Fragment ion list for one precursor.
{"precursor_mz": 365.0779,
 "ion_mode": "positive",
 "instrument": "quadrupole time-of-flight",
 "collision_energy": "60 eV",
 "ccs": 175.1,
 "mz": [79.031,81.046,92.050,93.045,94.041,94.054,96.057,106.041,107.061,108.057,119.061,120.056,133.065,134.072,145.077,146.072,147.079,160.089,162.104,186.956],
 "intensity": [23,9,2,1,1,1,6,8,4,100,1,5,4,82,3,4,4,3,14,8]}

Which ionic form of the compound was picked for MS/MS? [M+H]+
From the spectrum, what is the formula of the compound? C16H18BrFN4
Groups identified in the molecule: secondary amine; aniline nitrogen; benzene ring; piperidine; pyrimidine; aryl fluoride; aryl bromide
Proposed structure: Fc1ccc(Br)cc1CNC1CCN(c2ncccn2)CC1
